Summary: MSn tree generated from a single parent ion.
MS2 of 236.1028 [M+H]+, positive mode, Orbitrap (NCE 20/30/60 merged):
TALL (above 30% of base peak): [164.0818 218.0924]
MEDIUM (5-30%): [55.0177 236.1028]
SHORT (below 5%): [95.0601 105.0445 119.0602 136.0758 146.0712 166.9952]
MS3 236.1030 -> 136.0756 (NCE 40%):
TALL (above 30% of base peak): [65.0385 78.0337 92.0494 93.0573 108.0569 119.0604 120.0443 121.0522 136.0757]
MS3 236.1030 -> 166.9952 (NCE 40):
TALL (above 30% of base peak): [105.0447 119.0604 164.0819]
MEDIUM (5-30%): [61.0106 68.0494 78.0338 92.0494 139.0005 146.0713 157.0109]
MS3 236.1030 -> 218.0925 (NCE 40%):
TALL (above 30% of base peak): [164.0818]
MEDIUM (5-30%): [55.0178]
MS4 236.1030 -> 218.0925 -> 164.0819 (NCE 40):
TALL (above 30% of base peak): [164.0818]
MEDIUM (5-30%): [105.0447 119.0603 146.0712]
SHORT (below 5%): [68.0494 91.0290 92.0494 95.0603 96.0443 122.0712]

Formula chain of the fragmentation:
C11H14N3O3+ -(H2O)-> C11H12N3O2+ -(C3H2O)-> C8H10N3O+
Question: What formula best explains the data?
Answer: C11H13N3O3
Question: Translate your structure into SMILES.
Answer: Cc1cc(=O)n(CCC(=O)O)c2nn(C)cc12
